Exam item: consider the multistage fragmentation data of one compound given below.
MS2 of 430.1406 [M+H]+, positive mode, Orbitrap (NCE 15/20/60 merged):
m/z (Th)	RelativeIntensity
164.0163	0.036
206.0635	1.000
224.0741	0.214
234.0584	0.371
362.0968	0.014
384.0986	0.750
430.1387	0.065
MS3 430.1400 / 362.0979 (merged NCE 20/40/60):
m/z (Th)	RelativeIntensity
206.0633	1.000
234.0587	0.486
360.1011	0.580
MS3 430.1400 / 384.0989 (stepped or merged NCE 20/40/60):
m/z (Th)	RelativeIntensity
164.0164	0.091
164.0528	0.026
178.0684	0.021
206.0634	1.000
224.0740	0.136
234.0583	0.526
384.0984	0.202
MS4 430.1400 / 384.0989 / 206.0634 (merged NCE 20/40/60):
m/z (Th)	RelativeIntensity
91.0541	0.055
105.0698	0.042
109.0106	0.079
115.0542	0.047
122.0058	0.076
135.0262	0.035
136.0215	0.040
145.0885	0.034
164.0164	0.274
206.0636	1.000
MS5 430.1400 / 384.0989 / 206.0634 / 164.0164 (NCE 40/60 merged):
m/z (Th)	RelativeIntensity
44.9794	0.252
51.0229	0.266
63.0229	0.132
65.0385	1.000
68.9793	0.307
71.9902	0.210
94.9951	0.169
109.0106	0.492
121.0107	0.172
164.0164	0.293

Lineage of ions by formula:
C19H23F3N3O3S+, minus C2H6F2 gives C17H17FN3O3S+
C19H23F3N3O3S+, minus C2H6O gives C17H17F3N3O2S+, minus C6H5F3N2O gives C11H12NOS+, minus C3H6 gives C8H6NOS+
- Formula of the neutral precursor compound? C19H22F3N3O3S
- Enter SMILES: CCOC(=O)c1c(NC(=O)Cn2nc(C(F)(F)F)cc2C)sc2c1CCC(C)C2
